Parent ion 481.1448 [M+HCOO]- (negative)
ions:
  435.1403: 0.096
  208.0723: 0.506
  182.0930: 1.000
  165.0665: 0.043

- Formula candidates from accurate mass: C19H27F3N2O2S2 (0.0 ppm), C19H19F3N6O3 (-1.1 ppm), C11H30Cl2N10S2 (-1.7 ppm), C20H23F2N4O3P (-2.3 ppm), C17H18F6N6O (+4.5 ppm); 119 CHNOPSFCl formulas within 5 ppm
- Composition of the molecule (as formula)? C19H19F3N6O3
- For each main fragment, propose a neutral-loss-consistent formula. 435.1403 C19H18F3N6O3-, 208.0723 C9H10N3O3-, 182.0930 C8H12N3O2-, 165.0665 C8H9N2O2-
- Candidate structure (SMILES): O=C(NCC1CCCC12NC(=O)NC2=O)Nc1ccn(-c2cccc(C(F)(F)F)c2)n1
- MS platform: Orbitrap ID-X
- Collision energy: 20% (normalized)
